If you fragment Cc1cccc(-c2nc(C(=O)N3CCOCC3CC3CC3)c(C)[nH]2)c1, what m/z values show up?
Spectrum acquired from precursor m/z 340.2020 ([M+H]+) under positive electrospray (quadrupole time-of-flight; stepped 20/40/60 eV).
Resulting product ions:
Small peaks (≤ 5 %): m/z 117.0702, 118.0660 [C8H8N+], 130.0658, 142.1232 [C8H16NO+], 171.0924 [C11H11N2+], 217.0979 [C12H13N2O2+], 242.1295 [C14H16N3O+]
Mid-size peaks (5–30 %): m/z 144.0814, 158.0608, 284.1400 [C16H18N3O2+], 340.2025 [C20H26N3O2+]
Big peaks (> 30 %): m/z 199.0879 [C12H11N2O+]
Ion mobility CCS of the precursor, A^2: 188.2
